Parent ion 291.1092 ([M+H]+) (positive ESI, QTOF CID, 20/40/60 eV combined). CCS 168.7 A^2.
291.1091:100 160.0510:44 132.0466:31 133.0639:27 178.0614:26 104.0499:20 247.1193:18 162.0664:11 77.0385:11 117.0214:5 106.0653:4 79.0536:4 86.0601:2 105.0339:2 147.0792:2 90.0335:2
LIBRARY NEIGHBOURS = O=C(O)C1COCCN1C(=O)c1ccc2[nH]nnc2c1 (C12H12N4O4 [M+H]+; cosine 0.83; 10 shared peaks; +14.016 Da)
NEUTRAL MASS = 290.1015
FORMULA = C13H14N4O4
FRAGMENTS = 247.1193 C12H15N4O2+; 162.0664 C8H8N3O+; 160.0510 C8H6N3O+; 77.0385 C6H5+
NEUTRAL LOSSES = CO2 (carbon dioxide) to 247.1193
GROUPS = carboxylic acid; amide; benzene ring; morpholine
NAME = 4-(1-methyl-1H-1,2,3-benzotriazole-5-carbonyl)morpholine-3-carboxylic acid
SMILES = Cn1nnc2cc(C(=O)N3CCOCC3C(=O)O)ccc21
